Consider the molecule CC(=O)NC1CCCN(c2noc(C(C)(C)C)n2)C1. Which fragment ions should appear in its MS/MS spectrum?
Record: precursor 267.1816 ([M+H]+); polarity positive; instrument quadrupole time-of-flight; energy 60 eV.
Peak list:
67.0417:11[C4H5N+] 80.0497:20[C5H6N+] 82.0653:50[C5H8N+] 83.0727:18[C5H9N+] 84.0810:45[C5H10N+] 96.0555:13[C4H6N3+] 109.0767:12[C6H9N2+] 110.0353:11[C4H4N3O+] 152.0823:100[C7H10N3O+] 154.0977:22[C7H12N3O+] 180.1138:23[C9H14N3O+]
